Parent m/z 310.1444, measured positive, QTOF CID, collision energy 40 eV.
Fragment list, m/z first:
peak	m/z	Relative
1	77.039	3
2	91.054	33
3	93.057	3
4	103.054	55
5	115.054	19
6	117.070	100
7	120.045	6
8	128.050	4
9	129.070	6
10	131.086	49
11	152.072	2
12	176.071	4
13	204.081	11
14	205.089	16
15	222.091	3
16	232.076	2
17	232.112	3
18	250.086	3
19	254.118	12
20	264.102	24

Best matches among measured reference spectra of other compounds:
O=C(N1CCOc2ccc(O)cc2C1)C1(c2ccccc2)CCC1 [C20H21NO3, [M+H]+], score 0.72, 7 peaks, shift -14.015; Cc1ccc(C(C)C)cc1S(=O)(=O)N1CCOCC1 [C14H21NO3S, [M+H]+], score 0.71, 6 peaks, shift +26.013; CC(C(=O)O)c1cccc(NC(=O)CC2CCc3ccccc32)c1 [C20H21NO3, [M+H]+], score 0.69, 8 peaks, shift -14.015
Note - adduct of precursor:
[M+H]+
Neutral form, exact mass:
309.1365
So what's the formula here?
C19H19NO3
Determine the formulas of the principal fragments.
131.086 C10H11+; 117.070 C9H9+; 103.054 C8H7+
From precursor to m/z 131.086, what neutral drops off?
C9H9NO3
Q: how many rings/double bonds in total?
11
What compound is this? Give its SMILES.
COC(=O)c1ccc(NC(=O)C2(c3ccccc3)CCC2)cc1
